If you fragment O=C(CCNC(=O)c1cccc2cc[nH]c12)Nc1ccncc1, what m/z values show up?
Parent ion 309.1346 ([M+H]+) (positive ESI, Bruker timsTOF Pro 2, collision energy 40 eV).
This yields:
strong (>30%): 95.061 [C5H7N2+] 144.045 [C9H6NO+]
medium (5-30%): 96.045 116.050 [C8H6N+] 130.066 149.071 [C8H9N2O+]
weak (<5%): 78.034 [C5H4N+]
CCS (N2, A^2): 176.7
